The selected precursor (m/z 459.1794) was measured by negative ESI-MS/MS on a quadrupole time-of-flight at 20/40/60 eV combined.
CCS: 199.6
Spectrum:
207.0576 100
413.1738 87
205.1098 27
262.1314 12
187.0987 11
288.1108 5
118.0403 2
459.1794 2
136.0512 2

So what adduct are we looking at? [M+HCOO]-
Which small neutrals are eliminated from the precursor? CH2O2 (formic acid from the adduct) to 413.1738
From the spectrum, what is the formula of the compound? C20H23FN6O3
Resolved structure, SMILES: C(NC(=O)NCC(=O)N1CCN(c2ncccc2C(N)=O)CC1)c1ccc(F)cc1
